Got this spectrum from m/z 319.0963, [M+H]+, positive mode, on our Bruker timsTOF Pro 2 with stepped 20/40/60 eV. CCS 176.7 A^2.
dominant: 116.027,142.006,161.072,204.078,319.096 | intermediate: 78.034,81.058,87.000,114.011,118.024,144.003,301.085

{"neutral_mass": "318.0884", "formula": "C15H15ClN4O2", "rdbe": "10", "smiles": "C1CCC(=O)N1c1ccc(NC(=O)c2cc(Cl)cn2C)nc1", "name": "4-chloro-1-methyl-N-[5-(2-oxopyrrolidin-1-yl)pyridin-2-yl]-1H-pyrrole-2-carboxamide"}
